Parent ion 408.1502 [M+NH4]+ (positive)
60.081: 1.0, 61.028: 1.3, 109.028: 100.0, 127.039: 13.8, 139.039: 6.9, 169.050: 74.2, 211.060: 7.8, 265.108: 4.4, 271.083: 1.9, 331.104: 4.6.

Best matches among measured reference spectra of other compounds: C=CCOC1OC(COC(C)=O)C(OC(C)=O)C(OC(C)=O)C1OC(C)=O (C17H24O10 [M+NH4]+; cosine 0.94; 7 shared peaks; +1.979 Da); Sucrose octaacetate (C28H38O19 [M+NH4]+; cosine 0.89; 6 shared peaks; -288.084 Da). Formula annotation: C16H22O11. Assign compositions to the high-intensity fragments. 169.050 C8H9O4+, 127.039 C6H7O3+, 109.028 C6H5O2+. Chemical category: Organic acids and derivatives > Carboxylic acids and derivatives. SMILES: CC(=O)OCC1OC(OC(C)=O)C(OC(C)=O)C(OC(C)=O)C1OC(C)=O. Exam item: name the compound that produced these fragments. beta-D-Glucose pentaacetate. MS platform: Orbitrap ID-X. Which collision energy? 20% (normalized).
